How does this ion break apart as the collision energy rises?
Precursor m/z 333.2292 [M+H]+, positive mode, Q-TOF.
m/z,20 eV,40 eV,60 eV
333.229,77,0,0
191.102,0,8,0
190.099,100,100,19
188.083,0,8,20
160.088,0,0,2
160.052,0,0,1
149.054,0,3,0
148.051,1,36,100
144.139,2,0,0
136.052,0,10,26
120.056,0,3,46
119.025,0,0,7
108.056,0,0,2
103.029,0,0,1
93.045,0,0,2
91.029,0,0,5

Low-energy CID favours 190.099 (C10H12N3O+), whereas high-energy CID favours 148.051 (C7H6N3O+).
Q: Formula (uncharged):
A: C18H28N4O2
Q: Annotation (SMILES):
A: C1C(C(C)(C)C)OCCN1C(=O)Nc1cccnc1N1CCCC1
